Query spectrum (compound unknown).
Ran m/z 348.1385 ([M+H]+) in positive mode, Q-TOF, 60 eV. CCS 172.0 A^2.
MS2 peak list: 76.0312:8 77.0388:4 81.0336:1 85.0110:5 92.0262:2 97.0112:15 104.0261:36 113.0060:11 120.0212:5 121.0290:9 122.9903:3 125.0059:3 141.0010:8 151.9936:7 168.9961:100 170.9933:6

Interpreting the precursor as [M+H]+ gives M = 348.1385 - 1.0073, i.e. 347.1312 Da.
We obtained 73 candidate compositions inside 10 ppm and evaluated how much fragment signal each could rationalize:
C10H21N9OS2 +0.5 ppm, 100%
C17H21N3O3S +2.5 ppm, 100%
C13H20F2N5O2P -3.0 ppm, 100%
C12H22ClN7OS +4.9 ppm, 100%
NOTE: C17H21N3O3S and C10H21N9OS2 tie on coverage -> reporting C17H21N3O3S (+2.5 ppm, RDBE 9)
Product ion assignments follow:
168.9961 C7H5O3S+, loss of C10H17N3
141.0010 C6H5O2S+, loss of C11H17N3O
125.0059 C6H5OS+, loss of C11H17N3O2
113.0060 C5H5OS+, loss of C12H17N3O2
97.0112 C5H5S+, loss of C12H17N3O3
77.0388 C6H5+, loss of C11H17N3O3S; phenyl
76.0312 C6H4+, loss of C11H18N3O3S
Explained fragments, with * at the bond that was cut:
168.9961 *C(=O)c1ccccc1S(*)(=O)=O
141.0010 *c1ccccc1S(*)(=O)=O
77.0388 *c1ccccc1*
76.0312 *c1ccccc1*
It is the C17H21N3O3S compound drawn as CCS(=O)(=O)c1ccccc1C(=O)N1CCCC(n2cccn2)C1.
